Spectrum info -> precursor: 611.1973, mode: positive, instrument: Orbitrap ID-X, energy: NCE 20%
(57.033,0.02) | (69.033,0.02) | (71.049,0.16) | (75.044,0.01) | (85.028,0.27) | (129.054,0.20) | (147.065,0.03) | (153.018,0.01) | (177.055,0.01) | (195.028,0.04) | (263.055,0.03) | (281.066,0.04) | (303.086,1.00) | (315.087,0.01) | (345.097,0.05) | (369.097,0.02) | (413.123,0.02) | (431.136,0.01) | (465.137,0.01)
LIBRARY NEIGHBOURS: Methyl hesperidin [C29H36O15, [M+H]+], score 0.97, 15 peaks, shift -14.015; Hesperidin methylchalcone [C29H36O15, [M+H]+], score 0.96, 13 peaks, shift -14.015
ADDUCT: [M+H]+
FORMULA: C28H34O15
FRAGMENTS: 345.097 C18H17O7+; 303.086 C16H15O6+; 129.054 C6H9O3+; 85.028 C4H5O2+; 71.049 C4H7O+
RDBE: 12
CLASS: Phenylpropanoids and polyketides > Flavonoids > Flavonoid glycosides
NP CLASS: Shikimates and Phenylpropanoids > Flavonoids > Flavanones
GROUPS: ketone, phenol, alcohol, methoxy, glycoside, benzene ring
NAME: hesperidin
SMILES: COc1ccc(C2CC(=O)c3c(O)cc(OC4OC(COC5OC(C)C(O)C(O)C5O)C(O)C(O)C4O)cc3O2)cc1O
